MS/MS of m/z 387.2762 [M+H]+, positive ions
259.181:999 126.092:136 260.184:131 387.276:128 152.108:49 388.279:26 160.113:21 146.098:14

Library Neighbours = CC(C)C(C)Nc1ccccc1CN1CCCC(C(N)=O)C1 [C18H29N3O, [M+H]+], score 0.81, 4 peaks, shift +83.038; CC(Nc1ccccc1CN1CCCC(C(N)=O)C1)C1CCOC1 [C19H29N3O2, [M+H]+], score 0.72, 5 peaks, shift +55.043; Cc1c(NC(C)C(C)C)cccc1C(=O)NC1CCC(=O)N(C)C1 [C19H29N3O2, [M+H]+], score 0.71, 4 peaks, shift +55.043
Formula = C22H34N4O2
Smiles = NC(=O)C1CCCN(Cc2ccccc2NC2CCN(C3CCOC3)CC2)C1
Instrument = Bruker timsTOF Pro 2
Collision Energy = 20 eV
Ccs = 190.9
